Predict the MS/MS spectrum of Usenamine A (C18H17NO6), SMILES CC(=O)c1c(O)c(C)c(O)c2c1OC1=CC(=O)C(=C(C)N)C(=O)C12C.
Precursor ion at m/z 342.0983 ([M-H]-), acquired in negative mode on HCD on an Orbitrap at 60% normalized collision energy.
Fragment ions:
m/z 65.9979 (2)(C3NO-) 82.0292 (26)(C4H4NO-) 83.0132 (3) 189.0548 (3)(C11H9O3-) 215.0340 (2)(C12H7O4-) 231.0652 (15)(C13H11O4-) 259.0601 (2)(C14H11O5-) 269.0320 (4) 270.0399 (6) 286.0473 (6)(C15H10O6-) 296.0191 (4) 312.0504 (100)(C16H10NO6-)
